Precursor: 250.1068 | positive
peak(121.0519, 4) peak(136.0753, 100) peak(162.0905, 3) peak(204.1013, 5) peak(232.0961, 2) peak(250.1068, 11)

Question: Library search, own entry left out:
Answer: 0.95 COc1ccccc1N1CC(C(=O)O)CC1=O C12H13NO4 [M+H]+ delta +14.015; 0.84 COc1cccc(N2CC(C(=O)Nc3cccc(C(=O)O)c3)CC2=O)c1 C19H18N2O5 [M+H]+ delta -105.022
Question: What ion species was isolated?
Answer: [M+H]+
Question: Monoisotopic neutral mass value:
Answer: 249.1001
Question: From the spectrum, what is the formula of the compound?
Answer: C13H15NO4
Question: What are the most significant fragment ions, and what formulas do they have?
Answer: 204.1013 C12H14NO2+; 162.0905 C10H12NO+; 136.0753 C8H10NO+; 121.0519 C7H7NO+
Question: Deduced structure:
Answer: COc1ccccc1N1CC(C(=O)O)CCC1=O
Question: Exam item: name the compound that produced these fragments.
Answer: 1-(2-methoxyphenyl)-6-oxopiperidine-3-carboxylic acid
Question: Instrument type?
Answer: Orbitrap ID-X
Question: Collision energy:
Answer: NCE 30
